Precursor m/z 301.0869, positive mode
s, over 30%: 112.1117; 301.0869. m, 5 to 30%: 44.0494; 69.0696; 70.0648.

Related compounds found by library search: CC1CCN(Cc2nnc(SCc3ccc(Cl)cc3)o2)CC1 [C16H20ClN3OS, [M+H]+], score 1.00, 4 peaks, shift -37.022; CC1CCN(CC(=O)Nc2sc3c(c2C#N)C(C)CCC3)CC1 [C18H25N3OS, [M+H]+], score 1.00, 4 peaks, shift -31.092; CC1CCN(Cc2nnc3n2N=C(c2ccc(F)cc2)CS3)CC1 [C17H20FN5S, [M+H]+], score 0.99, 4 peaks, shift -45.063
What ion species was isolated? [M+H]+
Formula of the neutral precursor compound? C14H18Cl2N2O
Major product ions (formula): 112.1117 C7H14N+, 70.0648 C4H8N+, 44.0494 C2H6N+
Any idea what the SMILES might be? CC1CCN(CC(=O)Nc2cc(Cl)cc(Cl)c2)CC1
MS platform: Orbitrap ID-X
CE: stepped or merged NCE 20/30/60
